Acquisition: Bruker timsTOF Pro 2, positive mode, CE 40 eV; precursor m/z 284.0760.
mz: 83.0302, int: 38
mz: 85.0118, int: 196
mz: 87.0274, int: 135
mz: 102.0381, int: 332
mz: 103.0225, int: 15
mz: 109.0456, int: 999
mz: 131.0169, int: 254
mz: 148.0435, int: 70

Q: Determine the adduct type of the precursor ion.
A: [M+H]+
Q: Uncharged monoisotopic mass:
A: 283.0678
Q: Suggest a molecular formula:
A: C13H14FNO3S
Q: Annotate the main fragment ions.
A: 148.0435 C5H10NO2S+; 109.0456 C7H6F+; 102.0381 C4H8NS+; 87.0274 C4H7S+
Q: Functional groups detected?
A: carboxylic acid; amide; thioether; benzene ring; aryl fluoride
Q: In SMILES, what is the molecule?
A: O=C(Cc1ccccc1F)NC1(C(=O)O)CCSC1
